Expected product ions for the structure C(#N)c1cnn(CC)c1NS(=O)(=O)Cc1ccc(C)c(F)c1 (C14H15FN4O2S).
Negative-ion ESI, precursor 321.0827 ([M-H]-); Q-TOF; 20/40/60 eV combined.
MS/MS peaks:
90.010: 26
92.026: 46
106.028: 7
107.036: 7
119.037: 85
134.060: 76
198.022: 11
321.083: 100
Collision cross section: 170.9
